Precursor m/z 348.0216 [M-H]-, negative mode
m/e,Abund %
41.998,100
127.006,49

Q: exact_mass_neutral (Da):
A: 349.0288
Q: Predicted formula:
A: C15H12ClN3O3S
Q: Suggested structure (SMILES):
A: O=C(NC(=S)Nc1ccc(Cl)cn1)c1ccc2c(c1)OCCO2
Q: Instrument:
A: Orbitrap ID-X
Q: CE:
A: 60% (normalized)
